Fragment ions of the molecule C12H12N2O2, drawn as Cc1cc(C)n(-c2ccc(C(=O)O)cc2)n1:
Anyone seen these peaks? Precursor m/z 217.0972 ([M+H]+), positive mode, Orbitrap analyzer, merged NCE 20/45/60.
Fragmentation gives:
• ion at 42.034, 3
• ion at 65.038, 4
• ion at 90.046, 2
• ion at 91.054, 2
• ion at 95.049, 3 <C6H7O+>
• ion at 103.054, 5
• ion at 105.070, 4
• ion at 115.054, 3
• ion at 117.057, 24
• ion at 130.065, 15
• ion at 131.073, 4
• ion at 132.081, 4
• ion at 133.076, 2
• ion at 171.092, 2 <C11H11N2+>
• ion at 173.107, 4 <C11H13N2+>
• ion at 217.097, 100 <C12H13N2O2+>
